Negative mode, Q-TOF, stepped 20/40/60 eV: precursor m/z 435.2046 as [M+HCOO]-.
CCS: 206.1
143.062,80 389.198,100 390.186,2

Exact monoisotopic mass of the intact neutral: 390.2056
Give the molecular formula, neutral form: C23H26N4O2
Which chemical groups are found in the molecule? amide, alcohol, benzene ring, pyridine, imidazole
Inferred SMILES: c1ccc(CCC(=O)NC2CC(Cn3ccnc3-c3ccccc3)CC2O)cn1
